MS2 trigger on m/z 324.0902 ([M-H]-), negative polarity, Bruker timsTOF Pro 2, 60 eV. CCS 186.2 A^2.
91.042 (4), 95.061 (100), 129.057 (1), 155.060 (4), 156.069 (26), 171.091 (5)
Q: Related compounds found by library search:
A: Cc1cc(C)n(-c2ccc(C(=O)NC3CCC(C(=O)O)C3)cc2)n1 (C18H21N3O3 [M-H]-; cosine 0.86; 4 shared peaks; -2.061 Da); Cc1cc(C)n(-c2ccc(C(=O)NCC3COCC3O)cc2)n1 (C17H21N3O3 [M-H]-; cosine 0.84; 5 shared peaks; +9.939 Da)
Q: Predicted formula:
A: C18H16ClN3O
Q: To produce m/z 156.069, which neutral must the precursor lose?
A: C8H7ClNO
Q: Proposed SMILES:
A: Cc1cc(C)n(-c2ccc(C(=O)Nc3cccc(Cl)c3)cc2)n1
